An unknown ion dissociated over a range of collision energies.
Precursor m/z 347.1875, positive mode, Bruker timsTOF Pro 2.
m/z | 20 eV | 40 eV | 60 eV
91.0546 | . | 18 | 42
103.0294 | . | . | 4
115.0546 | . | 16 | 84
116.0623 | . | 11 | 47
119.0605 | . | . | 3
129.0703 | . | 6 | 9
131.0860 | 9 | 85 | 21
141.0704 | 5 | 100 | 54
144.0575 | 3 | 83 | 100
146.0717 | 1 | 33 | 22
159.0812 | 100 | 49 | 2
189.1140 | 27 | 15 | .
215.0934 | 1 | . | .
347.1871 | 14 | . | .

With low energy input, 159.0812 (C11H11O+) is the prominent product ion; with high energy input, 144.0575 (C8H6N3+) is.
1. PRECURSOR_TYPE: [M+H]+
2. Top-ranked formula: C21H22N4O
3. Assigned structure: Cc1ccccc1C1CC1C(=O)N1CCN(c2ccc(C#N)cn2)CC1
